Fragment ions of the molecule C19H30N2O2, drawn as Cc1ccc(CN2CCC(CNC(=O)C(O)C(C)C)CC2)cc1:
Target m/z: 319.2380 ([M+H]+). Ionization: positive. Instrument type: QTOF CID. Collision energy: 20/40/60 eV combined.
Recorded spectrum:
-----
[319.2384,680] <C19H31N2O2+>
[213.1598,21] <C11H21N2O2+>
[105.0706,999] <C8H9+>
[103.0549,75] <C8H7+>
[96.0814,26] <C6H10N+>
[79.0545,106] <C6H7+>
[77.0389,102] <C6H5+>
-----
Collision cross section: 178.8
